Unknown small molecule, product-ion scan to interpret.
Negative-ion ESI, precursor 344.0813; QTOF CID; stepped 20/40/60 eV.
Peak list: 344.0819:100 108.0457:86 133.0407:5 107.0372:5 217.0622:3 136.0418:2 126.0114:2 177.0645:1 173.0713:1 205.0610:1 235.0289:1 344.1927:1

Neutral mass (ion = [M-H]-): 344.0813 + 1.0073 = 345.0886 Da.
My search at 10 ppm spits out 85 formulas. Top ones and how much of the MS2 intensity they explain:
C12H13F2N5O5 +0.3 ppm, 100%
C17H16ClN3O3 +1.6 ppm, 99%
C15H15N5O3S -2.9 ppm, 100%
C15H12FN5O4 +3.6 ppm, 100%
The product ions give C17H16ClN3O3 and C12H13F2N5O5 the same support; formula: C17H16ClN3O3 (+1.6 ppm, RDBE 11).
Taking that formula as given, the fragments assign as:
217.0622 C11H9N2O3-, loss of C6H6ClN
133.0407 C7H5N2O-, loss of C10H10ClNO2
108.0457 C6H6NO-, loss of C11H9ClN2O2
Suggested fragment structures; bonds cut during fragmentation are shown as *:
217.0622 *CCC(NC(=O)c1c[nH]c(=O)cc1C)C(*)=O
108.0457 *c1c[nH]c(=O)cc1C
Annotation: Cc1cc(=O)[nH]cc1C(=O)NC1CCN(c2ccccc2Cl)C1=O, C17H16ClN3O3
